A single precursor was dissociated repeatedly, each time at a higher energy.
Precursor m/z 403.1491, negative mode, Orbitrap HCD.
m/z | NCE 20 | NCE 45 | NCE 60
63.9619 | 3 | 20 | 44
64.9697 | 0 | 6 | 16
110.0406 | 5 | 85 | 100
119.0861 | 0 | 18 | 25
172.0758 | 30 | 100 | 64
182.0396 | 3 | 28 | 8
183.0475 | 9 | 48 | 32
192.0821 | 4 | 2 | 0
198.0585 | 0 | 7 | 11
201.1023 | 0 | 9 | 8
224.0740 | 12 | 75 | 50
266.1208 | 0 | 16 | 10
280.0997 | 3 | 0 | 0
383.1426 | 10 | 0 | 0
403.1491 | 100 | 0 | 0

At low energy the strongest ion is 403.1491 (C21H24FN2O3S-), but at high energy 110.0406 (C6H5FN-) outgrows it.
{"adduct": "[M-H]-", "formula": "C21H25FN2O3S", "smiles": "Cc1cc(C)c(S(=O)(=O)N2CCCC(C(=O)Nc3ccccc3F)C2)c(C)c1"}
